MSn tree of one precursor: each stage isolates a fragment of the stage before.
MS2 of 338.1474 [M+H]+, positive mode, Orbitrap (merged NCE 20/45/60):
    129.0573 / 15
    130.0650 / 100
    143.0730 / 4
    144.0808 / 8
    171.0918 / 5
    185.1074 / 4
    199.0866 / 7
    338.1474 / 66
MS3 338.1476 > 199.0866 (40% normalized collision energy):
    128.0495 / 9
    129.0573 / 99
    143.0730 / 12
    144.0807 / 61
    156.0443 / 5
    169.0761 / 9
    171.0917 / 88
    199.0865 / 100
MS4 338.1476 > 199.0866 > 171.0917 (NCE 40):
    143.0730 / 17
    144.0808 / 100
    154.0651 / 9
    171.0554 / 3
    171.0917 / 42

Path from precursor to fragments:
C17H19F3N3O+ -(C5H8F3N)-> C12H11N2O+ -(CO)-> C11H11N2+
Question: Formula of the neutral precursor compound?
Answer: C17H18F3N3O
Question: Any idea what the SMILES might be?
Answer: CC1CN(C(=O)c2ccnc3ccccc23)CCN1CC(F)(F)F
